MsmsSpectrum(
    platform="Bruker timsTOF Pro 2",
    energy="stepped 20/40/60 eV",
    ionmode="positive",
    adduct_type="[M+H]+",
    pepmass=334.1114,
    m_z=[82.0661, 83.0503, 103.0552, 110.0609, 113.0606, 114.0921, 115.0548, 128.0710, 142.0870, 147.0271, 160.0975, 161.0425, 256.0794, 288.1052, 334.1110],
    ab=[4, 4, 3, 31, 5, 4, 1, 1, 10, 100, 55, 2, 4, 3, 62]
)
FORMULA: C17H19NO4S
SMILES: COCC1(C(=O)O)CCN(C(=O)Cc2csc3ccccc23)C1
